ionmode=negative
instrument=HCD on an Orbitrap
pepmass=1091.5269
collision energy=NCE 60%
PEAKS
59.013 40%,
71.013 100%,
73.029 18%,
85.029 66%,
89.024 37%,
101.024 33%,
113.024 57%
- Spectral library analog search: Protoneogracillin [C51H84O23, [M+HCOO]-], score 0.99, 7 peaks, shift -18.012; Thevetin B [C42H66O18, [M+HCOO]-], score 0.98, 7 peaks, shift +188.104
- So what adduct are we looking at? [M+HCOO]-
- State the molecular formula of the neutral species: C51H82O22
- Diagnostic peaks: 113.024 = hexuronic-acid or hexose ring fragment, 59.013 = acetate or sugar cross-ring ion
- Chemical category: Lipids and lipid-like molecules > Steroids and steroid derivatives
- Proposed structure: CC1CCC2(OC1)OC1CC3C4CC=C5CC(OC6OC(CO)C(OC7OC(CO)C(O)C(OC8OC(CO)C(O)C(O)C8O)C7O)C(O)C6OC6OC(C)C(O)C(O)C6O)CCC5(C)C4CCC3(C)C1C2C
- Known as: Zingiberen newsaponin
